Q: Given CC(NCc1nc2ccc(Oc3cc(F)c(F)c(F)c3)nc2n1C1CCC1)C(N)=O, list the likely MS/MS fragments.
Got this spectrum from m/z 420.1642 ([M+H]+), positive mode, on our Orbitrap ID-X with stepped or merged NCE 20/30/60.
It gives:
55.054 264 C4H7+
67.054 36
143.060 26
157.063 27 C9H7N3+
157.076 28 C10H9N2+
169.064 30
170.071 40 C10H8N3+
184.087 184 C11H10N3+
185.095 112
186.066 31 C10H8N3O+
202.098 143 C11H12N3O+
250.059 35 C12H7F3N3+
266.054 31 C12H7F3N3O+
278.054 361 C13H7F3N3O+
304.070 76 C15H9F3N3O+
316.070 76 C16H9F3N3O+
317.078 56
332.101 999 C17H13F3N3O+
375.143 58 C19H18F3N4O+
420.165 114 C20H21F3N5O2+
